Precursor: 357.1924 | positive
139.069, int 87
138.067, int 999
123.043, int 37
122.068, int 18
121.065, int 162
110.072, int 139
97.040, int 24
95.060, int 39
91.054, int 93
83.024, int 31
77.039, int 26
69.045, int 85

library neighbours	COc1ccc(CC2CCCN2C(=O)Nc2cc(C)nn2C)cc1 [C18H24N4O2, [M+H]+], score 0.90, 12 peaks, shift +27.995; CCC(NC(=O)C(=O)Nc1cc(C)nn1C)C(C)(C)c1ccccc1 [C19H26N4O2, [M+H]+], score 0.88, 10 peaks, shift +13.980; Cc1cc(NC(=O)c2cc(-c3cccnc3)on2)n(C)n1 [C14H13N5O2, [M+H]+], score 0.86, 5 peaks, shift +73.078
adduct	[M+H]+
neutral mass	356.1848
formula	C19H24N4O3
groups	amide; methoxy; benzene ring; pyrazole
smiles	c1cc(CC(NC(=O)C(=O)Nc2cc(C)nn2C)C2CC2)cc(OC)c1
instrument	Bruker timsTOF Pro 2
collision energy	60 eV
ccs	193.2
